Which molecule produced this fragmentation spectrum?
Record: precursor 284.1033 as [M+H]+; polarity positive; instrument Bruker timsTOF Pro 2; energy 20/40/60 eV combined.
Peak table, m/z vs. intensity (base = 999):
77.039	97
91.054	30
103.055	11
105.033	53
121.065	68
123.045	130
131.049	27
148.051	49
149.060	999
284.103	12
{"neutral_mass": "283.0957", "precursor_ion": "C15H14N3O3+", "fragments": "149.060 C9H9O2+, 123.045 C7H7O2+, 121.065 C8H9O+, 105.033 C7H5O+, 77.039 C6H5+", "diagnostic_ions": "91.054 = benzyl/tropylium, 77.039 = phenyl", "formula": "C15H13N3O3", "rdbe": "11", "groups": "benzene ring; pyridine", "smiles": "O=c1n(Cc2ccc3c(c2)OCCO3)nc2ccccn12"}
